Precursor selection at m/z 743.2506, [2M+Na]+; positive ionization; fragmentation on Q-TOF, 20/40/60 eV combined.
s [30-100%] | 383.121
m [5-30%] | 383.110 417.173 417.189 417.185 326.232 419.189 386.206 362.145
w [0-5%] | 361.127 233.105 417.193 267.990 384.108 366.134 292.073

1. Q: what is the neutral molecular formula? C16H19F3N2O4
2. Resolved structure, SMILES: Cc1nc(C(F)(F)F)ccc1C(=O)NCC(C(=O)O)C1CCOCC1
3. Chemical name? 3-{[2-methyl-6-(trifluoromethyl)pyridin-3-yl]formamido}-2-(oxan-4-yl)propanoic acid
